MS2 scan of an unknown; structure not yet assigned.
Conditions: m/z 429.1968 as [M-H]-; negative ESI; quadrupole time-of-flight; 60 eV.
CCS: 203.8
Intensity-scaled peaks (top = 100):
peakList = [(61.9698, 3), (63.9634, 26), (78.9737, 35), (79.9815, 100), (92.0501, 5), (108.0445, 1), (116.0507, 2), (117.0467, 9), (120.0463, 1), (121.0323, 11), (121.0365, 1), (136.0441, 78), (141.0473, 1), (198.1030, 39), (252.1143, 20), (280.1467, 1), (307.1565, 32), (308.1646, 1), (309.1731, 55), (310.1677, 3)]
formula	C22H30N4O3S
smiles	CCCCS(=O)(=O)N1CCC(C(=O)Nc2c3c(nn2-c2ccccc2)CCC3)CC1
